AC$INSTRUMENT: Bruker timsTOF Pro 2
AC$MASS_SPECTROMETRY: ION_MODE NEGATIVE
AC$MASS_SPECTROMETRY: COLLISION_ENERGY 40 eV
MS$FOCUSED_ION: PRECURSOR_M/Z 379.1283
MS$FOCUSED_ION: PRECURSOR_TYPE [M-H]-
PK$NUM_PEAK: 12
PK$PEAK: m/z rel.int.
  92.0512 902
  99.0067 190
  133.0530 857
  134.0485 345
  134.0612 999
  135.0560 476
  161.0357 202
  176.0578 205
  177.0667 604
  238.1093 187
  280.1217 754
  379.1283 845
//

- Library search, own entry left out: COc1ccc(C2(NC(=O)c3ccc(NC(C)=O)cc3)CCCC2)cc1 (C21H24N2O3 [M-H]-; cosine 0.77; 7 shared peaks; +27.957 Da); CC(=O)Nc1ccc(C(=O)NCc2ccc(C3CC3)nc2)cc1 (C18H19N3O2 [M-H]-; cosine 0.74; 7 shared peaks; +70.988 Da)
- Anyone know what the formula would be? C19H19F3N2O3
- What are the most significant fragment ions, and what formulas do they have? 280.1217 C17H16N2O2-; 177.0667 C9H9N2O2-; 135.0560 C7H7N2O-; 134.0612 C8H8NO-; 133.0530 C8H7NO-
- Putative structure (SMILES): CC(=O)Nc1ccc(C(=O)NCc2ccc(COCC(F)(F)F)cc2)cc1
- Name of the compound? 4-acetamido-N-({4-[(2,2,2-trifluoroethoxy)methyl]phenyl}methyl)benzamide
